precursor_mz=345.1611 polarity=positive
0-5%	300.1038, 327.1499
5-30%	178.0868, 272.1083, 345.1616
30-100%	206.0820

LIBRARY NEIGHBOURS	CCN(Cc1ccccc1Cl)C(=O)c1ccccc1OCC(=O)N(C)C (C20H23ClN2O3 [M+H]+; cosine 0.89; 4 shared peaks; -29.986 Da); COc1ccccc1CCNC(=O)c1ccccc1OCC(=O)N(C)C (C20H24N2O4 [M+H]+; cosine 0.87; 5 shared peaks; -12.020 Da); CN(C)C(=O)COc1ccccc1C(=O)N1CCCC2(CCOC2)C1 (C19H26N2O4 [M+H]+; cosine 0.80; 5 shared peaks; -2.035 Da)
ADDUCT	[M+H]+
NEUTRAL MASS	344.1536
CANDIDATE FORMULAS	C19H21FN2O3 (+0.6 ppm), C12H29N2O5PS (+1.0 ppm), C12H24N8S2 (-7.9 ppm); 62 CHNOPSFCl formulas within 10 ppm
FORMULA	C19H21FN2O3
FRAGMENTS	327.1499 C19H20FN2O2+; 300.1038 C17H15FNO3+; 272.1083 C16H15FNO2+; 206.0820 C11H12NO3+; 178.0868 C10H12NO2+
SMILES	CN(C)C(=O)COc1ccccc1C(=O)NCCc1cccc(F)c1
INSTRUMENT	Bruker timsTOF Pro 2
COLLISION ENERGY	20 eV
CCS	181.7
